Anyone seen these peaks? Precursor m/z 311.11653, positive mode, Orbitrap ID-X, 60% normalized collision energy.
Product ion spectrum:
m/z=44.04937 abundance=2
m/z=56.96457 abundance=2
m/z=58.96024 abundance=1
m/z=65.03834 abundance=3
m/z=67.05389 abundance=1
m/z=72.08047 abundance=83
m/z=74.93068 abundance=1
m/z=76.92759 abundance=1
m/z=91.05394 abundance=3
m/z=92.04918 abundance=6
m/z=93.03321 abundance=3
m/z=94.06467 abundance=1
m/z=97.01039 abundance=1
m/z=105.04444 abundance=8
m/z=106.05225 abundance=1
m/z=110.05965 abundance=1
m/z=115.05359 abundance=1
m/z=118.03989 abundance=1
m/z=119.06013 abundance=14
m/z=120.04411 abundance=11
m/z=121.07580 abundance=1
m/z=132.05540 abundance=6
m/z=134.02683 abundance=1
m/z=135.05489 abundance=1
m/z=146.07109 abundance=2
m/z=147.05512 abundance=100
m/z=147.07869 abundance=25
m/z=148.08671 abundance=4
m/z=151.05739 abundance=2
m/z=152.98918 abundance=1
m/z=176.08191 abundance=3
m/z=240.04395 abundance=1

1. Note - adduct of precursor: [M+H]+
2. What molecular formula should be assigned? C13H18N4O3S
3. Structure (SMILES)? N(CCn1cc(-c2ccoc2)cn1)S(=O)(=O)N1CCCC1
